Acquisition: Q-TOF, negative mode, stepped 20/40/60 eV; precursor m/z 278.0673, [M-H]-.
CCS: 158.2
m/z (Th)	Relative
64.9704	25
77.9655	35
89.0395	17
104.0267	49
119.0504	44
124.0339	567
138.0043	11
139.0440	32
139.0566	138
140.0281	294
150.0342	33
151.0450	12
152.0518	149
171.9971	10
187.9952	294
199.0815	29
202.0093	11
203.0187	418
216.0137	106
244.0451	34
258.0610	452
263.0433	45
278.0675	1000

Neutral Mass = 279.0741
Precursor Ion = C11H14F2NO3S-
Fragments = 258.0610 C11H13FNO3S-, 203.0187 C8H8FO3S-, 139.0566 C8H8FO-
Formula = C11H15F2NO3S
Rdbe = 4
Smiles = COc1ccc(S(=O)(=O)NCCCF)c(C)c1F
